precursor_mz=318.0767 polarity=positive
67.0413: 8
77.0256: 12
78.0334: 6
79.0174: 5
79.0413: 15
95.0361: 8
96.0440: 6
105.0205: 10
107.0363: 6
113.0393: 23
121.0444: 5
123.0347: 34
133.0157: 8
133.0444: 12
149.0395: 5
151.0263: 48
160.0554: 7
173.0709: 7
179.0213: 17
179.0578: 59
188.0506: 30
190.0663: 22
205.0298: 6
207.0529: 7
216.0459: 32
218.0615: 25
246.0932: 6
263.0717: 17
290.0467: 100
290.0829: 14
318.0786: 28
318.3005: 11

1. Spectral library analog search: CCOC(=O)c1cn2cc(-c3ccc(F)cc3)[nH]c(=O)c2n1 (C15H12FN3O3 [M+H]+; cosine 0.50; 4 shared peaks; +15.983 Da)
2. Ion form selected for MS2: [M+H]+
3. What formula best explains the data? C16H12FNO5
4. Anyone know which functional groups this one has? ester, benzene ring, furan, aryl fluoride
5. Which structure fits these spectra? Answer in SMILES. CCOC(=O)c1cc(-c2ccc(Oc3ccc(F)cc3)o2)on1
6. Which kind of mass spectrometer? Orbitrap ID-X
7. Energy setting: stepped or merged NCE 20/30/60
